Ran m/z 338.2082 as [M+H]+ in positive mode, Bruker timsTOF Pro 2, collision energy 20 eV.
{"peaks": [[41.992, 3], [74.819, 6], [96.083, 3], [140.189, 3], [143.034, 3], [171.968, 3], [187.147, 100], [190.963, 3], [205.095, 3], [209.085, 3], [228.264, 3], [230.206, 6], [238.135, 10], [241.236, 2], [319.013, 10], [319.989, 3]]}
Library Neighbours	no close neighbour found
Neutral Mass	337.2002
Candidate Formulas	C10H24F5N7 (-1.2 ppm), C17H27N3O4 (+2.3 ppm), C15H32NO5P (-2.6 ppm), C10H24FN9O3 (+6.8 ppm); 25 CHNOPSFCl formulas within 10 ppm
Formula	C17H27N3O4
Smiles	o1cccc1C(C)N(C)C(=O)NC1CCN(C(=O)CCOC)CC1
